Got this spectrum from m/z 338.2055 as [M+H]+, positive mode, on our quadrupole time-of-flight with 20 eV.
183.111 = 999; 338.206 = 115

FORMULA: C15H26F3N3O2
SMILES: O=C(NC1CCCC1CCO)N1CCCN(CC(F)(F)F)CC1
NAME: N-[2-(2-hydroxyethyl)cyclopentyl]-4-(2,2,2-trifluoroethyl)-1,4-diazepane-1-carboxamide
